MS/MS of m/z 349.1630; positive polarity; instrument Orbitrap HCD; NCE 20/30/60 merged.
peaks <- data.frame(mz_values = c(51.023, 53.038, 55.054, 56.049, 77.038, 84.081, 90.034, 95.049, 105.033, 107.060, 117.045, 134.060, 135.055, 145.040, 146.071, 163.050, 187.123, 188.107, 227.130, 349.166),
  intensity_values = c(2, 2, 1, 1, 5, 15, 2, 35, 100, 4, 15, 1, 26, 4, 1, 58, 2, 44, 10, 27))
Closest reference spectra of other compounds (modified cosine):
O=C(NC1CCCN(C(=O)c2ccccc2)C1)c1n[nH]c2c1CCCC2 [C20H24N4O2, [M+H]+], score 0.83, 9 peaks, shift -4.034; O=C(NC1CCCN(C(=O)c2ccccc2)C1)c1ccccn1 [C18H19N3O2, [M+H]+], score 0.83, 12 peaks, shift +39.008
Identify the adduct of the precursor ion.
[M+Na]+
Identify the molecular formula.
C18H22N4O2
Exercise: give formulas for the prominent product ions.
227.130 C13H15N4+, 117.045 C7H5N2+, 84.081 C5H10N+
